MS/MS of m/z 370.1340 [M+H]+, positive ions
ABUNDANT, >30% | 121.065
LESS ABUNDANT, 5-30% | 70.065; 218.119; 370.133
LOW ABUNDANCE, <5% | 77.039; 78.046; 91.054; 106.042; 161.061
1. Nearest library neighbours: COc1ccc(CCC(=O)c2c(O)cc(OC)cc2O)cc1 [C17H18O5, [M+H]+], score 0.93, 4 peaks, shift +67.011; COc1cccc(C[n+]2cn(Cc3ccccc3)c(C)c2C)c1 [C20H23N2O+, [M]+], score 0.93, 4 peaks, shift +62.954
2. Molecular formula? C18H19N5O2S
3. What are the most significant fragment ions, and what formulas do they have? 218.119 C13H16NO2+, 121.065 C8H9O+, 70.065 C4H8N+
4. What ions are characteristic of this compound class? 121.065 = methoxybenzyl; 91.054 = benzyl/tropylium; 77.039 = phenyl
5. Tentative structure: COc1ccc(CN(C(=O)Cn2nnc(-c3cccs3)n2)C2CC2)cc1
6. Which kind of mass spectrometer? Bruker timsTOF Pro 2
7. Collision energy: stepped 20/40/60 eV
8. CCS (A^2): 193.9
